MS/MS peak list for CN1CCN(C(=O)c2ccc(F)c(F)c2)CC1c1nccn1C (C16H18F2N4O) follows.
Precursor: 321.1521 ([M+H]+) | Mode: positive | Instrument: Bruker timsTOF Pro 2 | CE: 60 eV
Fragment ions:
++ 5-30% | 97.0765; 141.0274; 209.0896
+++ above 30% of base peak | 83.0611; 98.0844; 113.0203; 141.0151
Collision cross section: 168.9
